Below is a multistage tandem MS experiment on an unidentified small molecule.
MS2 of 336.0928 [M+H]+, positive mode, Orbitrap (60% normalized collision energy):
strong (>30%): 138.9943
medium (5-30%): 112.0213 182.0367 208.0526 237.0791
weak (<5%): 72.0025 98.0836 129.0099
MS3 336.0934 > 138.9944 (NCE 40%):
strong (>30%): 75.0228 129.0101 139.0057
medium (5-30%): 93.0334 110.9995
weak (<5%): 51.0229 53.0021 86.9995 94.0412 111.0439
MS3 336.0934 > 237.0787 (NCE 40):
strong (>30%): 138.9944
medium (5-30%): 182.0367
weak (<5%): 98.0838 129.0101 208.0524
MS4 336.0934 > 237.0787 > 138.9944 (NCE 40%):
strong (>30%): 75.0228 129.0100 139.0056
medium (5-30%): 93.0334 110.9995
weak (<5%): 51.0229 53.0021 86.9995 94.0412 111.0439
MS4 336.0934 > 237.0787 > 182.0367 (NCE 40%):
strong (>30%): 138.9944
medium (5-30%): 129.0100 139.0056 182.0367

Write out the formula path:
C16H19ClN3OS+ -(C9H15N3S)-> C7H4ClO+
C16H19ClN3OS+ -(C4H5NS)-> C12H14ClN2O+ -(C5H10N2)-> C7H4ClO+
C16H19ClN3OS+ -(C4H5NS)-> C12H14ClN2O+ -(C3H5N)-> C9H9ClNO+
Best-fit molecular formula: C16H18ClN3OS
Proposed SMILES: Cc1csc(CN2CCN(C(=O)c3cccc(Cl)c3)CC2)n1
